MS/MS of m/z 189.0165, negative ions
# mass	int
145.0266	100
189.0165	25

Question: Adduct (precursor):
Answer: [M-H]-
Question: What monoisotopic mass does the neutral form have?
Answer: 190.0242
Question: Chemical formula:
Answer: C8H5F3O2
Question: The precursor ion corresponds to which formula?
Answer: C8H4F3O2-
Question: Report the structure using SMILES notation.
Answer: O=C(O)c1cccc(C(F)(F)F)c1
Question: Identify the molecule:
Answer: 3-(Trifluoromethyl)benzoic acid
Question: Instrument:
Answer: Orbitrap ID-X
Question: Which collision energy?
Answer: 20% (normalized)
